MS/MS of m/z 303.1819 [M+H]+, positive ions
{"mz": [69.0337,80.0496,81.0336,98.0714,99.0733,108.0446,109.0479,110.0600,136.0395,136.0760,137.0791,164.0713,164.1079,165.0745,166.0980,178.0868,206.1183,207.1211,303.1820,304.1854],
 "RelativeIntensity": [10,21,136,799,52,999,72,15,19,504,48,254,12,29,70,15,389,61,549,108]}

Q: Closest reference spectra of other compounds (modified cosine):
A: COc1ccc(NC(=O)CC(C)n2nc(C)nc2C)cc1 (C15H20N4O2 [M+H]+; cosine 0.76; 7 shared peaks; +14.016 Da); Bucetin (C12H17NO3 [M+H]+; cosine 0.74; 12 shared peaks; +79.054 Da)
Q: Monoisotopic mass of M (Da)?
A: 302.1743
Q: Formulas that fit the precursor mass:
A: C9H22N10S (-1.1 ppm), C16H22N4O2 (+1.2 ppm), C14H27N2O3P (-4.3 ppm), C11H22F4N4O (+5.5 ppm); 15 CHNOPSFCl formulas within 10 ppm
Q: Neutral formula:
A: C16H22N4O2
Q: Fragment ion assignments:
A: 206.1183 C12H16NO2+, 164.0713 C9H10NO2+, 136.0760 C8H10NO+, 108.0446 C6H6NO+, 98.0714 C4H8N3+
Q: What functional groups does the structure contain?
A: amide, benzene ring
Q: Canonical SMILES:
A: CCOc1ccc(NC(=O)CC(C)n2nc(C)nc2C)cc1
Q: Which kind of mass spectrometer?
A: Bruker timsTOF Pro 2
Q: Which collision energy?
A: 20/40/60 eV combined
Q: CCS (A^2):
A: 179.9
